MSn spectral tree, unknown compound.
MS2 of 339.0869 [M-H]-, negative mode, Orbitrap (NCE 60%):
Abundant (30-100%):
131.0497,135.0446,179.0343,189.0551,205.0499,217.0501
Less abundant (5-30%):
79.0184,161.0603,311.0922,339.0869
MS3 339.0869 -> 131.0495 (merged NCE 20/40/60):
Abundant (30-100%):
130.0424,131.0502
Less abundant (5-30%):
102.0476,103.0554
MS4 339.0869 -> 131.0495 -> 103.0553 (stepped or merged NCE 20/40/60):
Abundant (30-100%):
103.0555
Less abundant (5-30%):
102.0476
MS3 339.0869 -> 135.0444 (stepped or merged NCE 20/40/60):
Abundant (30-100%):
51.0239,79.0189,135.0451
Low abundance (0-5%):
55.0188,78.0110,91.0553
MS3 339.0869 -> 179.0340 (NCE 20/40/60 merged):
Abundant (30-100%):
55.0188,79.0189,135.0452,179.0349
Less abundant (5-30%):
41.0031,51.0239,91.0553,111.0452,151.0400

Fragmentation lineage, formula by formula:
C19H15O6- -(C11H8O4)-> C8H7O2-
formula: C19H16O6
class: Phenylpropanoids and polyketides > Homoisoflavonoids
np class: Polyketides > Chromanes > Chromones
smiles: Cc1c(O)c(C)c2occ(Cc3ccc4c(c3)OCO4)c(=O)c2c1O
name: Methylophiopogonone A
